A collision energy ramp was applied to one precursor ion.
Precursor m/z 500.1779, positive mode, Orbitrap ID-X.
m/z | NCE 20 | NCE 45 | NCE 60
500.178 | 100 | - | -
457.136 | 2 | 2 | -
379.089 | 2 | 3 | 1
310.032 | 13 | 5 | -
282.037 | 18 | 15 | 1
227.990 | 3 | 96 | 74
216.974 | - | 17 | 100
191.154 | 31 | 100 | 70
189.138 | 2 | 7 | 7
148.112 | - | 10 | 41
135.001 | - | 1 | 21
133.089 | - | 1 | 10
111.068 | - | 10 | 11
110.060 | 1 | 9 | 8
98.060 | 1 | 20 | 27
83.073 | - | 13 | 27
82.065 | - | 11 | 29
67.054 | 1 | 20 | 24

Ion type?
[M+H]+
Chemical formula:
C24H29N5O3S2
Best-matching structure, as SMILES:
Cc1cccc(N2CCN(C(=O)C3CCN(S(=O)(=O)c4cccc5nsnc45)CC3)CC2)c1C
Q: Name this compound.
4-({4-[4-(2,3-DIMETHYLPHENYL)PIPERAZINE-1-CARBONYL]PIPERIDIN-1-YL}SULFONYL)-2,1,3-BENZOTHIADIAZOLE
